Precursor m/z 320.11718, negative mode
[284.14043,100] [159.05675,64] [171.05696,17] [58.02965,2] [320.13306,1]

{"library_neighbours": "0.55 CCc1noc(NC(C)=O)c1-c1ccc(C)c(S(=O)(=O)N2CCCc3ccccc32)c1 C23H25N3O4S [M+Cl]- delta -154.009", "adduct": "[M+Cl]-", "formula": "C16H19N3O2", "fragments": "284.14043 C16H18N3O2-; 171.05696 C10H7N2O-; 159.05675 C9H7N2O-", "neutral_losses": "ClH (hydrogen chloride) to 284.14043", "smiles": "CC1CC1NC(=O)CCCc1nc2ccccc2c(=O)[nH]1", "instrument": "Orbitrap ID-X", "collision_energy": "stepped or merged NCE 15/20/60"}
